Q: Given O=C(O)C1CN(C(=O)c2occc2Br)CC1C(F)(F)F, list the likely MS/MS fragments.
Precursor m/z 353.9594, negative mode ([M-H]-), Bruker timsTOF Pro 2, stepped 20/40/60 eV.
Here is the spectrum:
peak_mz	rel_int	ion
353.9589	936	C11H8BrF3NO4-
333.9531	189	C11H7BrF2NO4-
313.9465	118	C11H6BrFNO4-
309.9697	349	C10H8BrF3NO2-
289.9634	458	C10H7BrF2NO2-
269.9571	115	C10H6BrFNO2-
249.9513	139	C10H5BrNO2-
190.0310	170
187.9352	272	C5H3BrNO2-
170.0249	219	C10H4NO2-
169.9242	229	C5HBrNO-
162.0370	66	C6H6F2NO2-
144.9294	999	C4H2BrO-
142.0295	60
133.0108	69	C5H3F2O2-
122.0240	80	C6H4NO2-
119.0318	45	C5H5F2O-
113.0041	50	C5H2FO2-
78.9182	913	Br-
Collision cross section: 174.9
